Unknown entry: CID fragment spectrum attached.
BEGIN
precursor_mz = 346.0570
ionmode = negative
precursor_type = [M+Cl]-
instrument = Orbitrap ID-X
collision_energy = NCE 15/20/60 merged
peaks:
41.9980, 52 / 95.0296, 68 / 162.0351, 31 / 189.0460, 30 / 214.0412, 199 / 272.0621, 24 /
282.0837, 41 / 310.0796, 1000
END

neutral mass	311.0870
precursor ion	C17H11ClF2N3O-
fragments	310.0796 C17H10F2N3O-; 95.0296 C6H4F-; 41.9980 CNO-
neutral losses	ClH (hydrogen chloride) to 310.0796
diagnostic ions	41.9980 = cyanate
formula	C17H11F2N3O
rdbe	13
groups	amide, benzene ring, pyrimidine, aryl fluoride
name	4-fluoro-N-[2-(4-fluorophenyl)pyrimidin-5-yl]benzamide
smiles	O=C(Nc1cnc(-c2ccc(F)cc2)nc1)c1ccc(F)cc1
